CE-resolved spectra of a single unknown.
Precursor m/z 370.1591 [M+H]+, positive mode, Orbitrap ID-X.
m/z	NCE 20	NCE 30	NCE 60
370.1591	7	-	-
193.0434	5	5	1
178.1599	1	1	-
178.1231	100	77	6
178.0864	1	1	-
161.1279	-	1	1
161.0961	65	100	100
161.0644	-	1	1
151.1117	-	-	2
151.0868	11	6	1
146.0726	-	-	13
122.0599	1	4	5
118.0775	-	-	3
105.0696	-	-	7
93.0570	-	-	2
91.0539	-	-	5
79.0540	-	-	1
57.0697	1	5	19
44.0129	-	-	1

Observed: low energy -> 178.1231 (C11H16NO+) base peak; high energy -> 161.0961 (C11H13O+) base peak.
Which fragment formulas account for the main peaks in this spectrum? 178.1231 C11H16NO+, 161.0961 C11H13O+, 151.0868 C8H11N2O+, 146.0726 C10H10O+, 57.0697 C4H9+
What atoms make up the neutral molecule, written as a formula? C20H23N3O2S
State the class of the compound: Benzene and substituted derivatives / N-phenylthioureas
Putative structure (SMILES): CC(=O)Nc1ccc(NC(=S)NC(=O)c2ccc(C(C)(C)C)cc2)cc1
Proposed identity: Tenovin-1
